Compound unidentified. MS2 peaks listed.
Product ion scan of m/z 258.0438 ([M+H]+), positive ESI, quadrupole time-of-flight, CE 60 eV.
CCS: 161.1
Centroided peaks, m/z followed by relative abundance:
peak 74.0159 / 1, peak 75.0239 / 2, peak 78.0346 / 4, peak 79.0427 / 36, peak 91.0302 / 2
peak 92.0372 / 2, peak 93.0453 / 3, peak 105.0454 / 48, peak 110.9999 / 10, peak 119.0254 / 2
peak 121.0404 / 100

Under [M+H]+, neutral M equals 258.0438 - 1.0073 = 257.0365 Da.
Formula: C13H8ClN3O, +3.6 ppm, RDBE 11 (one of 27 candidates at 10 ppm).
Assign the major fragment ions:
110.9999 C6H4Cl+, loss of C7H5N3O
79.0427 C5H5N+, loss of C8H4ClN2O
78.0346 C5H4N+, loss of C8H5ClN2O
Note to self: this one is Clc1ccc(-c2nc(-c3ccncc3)no2)cc1, C13H8ClN3O.
